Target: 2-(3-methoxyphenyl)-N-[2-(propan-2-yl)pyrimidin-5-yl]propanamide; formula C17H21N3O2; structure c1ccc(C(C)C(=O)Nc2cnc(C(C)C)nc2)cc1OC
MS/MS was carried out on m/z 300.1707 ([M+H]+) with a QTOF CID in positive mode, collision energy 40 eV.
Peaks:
+++ above 30% of base peak: m/z 138.103 [C7H12N3+]; 164.082 [C8H10N3O+]; 135.081 [C9H11O+]; 123.079 [C8H11O+]
++ 5-30%: m/z 105.070 [C8H9+]; 149.059 [C9H9O2+]; 122.072 [C6H8N3+]; 139.099
+ below 5%: m/z 148.051 [C7H6N3O+]; 300.171 [C17H22N3O2+]; 103.055 [C8H7+]
